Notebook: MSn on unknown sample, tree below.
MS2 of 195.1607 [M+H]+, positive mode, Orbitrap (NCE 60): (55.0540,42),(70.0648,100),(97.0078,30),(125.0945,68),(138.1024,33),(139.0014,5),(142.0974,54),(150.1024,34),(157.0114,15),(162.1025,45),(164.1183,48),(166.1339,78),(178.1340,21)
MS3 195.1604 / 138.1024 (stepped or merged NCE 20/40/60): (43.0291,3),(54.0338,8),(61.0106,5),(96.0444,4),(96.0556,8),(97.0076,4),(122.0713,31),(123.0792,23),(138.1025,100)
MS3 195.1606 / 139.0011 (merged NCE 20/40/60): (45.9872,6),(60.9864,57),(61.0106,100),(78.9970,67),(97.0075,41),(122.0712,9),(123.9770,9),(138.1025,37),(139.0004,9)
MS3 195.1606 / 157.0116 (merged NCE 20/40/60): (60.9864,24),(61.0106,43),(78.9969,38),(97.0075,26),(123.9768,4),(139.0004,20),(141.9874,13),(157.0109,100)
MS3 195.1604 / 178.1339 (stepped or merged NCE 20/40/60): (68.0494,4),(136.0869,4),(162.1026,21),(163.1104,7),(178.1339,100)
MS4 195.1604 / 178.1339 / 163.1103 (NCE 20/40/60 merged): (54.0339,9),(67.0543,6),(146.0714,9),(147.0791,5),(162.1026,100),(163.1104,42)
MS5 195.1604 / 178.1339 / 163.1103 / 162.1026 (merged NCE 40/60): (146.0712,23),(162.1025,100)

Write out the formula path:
C10H19N4+, minus C3H7N gives C7H12N3+
C10H19N4+, minus H3N gives C10H16N3+, minus CH3 gives C9H13N3+, minus H gives C9H12N3+
FORMULA: C10H18N4
SMILES: CC(C)c1nnc2n1CC(CN)CC2
